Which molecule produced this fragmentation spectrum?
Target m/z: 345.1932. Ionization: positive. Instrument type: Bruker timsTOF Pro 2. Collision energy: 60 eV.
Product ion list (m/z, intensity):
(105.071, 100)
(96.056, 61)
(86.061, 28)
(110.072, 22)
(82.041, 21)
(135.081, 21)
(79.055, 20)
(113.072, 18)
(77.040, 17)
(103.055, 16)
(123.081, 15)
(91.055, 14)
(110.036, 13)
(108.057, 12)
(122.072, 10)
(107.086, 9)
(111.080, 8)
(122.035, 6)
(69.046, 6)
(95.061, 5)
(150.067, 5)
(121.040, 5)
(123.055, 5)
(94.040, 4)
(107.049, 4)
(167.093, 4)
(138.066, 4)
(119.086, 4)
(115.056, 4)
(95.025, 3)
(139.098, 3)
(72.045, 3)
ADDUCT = [M+H]+
NEUTRAL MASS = 344.1848
PRECURSOR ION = C18H25N4O3+
FRAGMENTS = 105.071 C8H9+, 96.056 C4H6N3+, 86.061 C4H8NO+
DIAGNOSTIC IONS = 77.040 = phenyl
FORMULA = C18H24N4O3
RDBE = 9
GROUPS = amide; benzene ring; pyrazole
SMILES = Cc1cc(C)cc(OCCC(=O)Nc2cnn(CC(=O)N(C)C)c2)c1
